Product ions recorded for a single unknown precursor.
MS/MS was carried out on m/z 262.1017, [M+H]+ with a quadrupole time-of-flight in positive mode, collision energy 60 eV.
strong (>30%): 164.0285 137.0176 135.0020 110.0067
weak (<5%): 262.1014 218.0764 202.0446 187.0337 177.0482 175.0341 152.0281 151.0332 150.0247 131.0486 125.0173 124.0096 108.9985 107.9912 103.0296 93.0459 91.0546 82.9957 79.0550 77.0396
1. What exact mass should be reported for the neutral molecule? 261.0936
2. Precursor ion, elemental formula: C13H16N3OS+
3. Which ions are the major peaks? 164.0285 C7H6N3S+; 152.0281 C6H6N3S+; 137.0176 C6H5N2S+; 135.0020 C6H3N2S+
4. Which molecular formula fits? C13H15N3OS
5. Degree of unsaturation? 8
6. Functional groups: aniline nitrogen, pyrrolidine, thiophene, pyrimidine
7. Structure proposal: c1nc(N2CCC3(CCOC3)C2)c2ccsc2n1
